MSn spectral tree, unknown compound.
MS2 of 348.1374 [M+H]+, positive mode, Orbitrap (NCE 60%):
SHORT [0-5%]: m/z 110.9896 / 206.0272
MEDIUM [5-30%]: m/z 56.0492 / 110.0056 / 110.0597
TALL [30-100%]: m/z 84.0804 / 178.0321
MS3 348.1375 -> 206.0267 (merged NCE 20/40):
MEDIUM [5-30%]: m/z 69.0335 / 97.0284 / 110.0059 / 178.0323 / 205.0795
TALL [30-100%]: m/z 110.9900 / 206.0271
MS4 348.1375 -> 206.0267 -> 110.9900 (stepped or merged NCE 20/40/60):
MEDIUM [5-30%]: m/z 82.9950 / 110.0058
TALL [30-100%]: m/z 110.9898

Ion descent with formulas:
C17H22N3O3S+ -(C7H14N2O)-> C10H8NO2S+
FORMULA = C17H21N3O3S
SMILES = CNC(=O)C1CCCCN1C(=O)Cc1nc(-c2ccsc2)oc1C
